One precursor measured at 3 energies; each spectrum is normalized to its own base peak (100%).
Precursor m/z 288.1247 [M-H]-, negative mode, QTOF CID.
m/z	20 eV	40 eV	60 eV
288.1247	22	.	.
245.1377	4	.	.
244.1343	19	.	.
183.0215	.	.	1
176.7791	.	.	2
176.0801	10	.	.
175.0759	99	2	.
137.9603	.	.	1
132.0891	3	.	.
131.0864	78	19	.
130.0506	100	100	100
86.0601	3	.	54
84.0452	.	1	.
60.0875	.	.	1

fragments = 244.1343 C15H18NO2-, 175.0759 C11H11O2-, 131.0864 C10H11-, 130.0506 C5H8NO3-, 86.0601 C4H8NO-
formula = C16H19NO4
smiles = C1(C(=O)N2CCOCC2C(=O)O)CCCc2ccccc21
name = 4-(1,2,3,4-tetrahydronaphthalene-1-carbonyl)morpholine-3-carboxylic acid
